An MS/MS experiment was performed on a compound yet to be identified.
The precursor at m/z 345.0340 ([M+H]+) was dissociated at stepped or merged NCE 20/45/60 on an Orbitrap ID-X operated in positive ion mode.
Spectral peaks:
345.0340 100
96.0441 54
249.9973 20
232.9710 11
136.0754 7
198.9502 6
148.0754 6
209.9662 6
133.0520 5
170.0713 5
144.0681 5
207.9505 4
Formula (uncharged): C15H13BrN4O
Which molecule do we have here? 5-bromo-2-{3-[(pyridin-3-yloxy)methyl]azetidin-1-yl}pyridine-3-carbonitrile
Propose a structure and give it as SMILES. N#Cc1cc(Br)cnc1N1CC(COc2cccnc2)C1
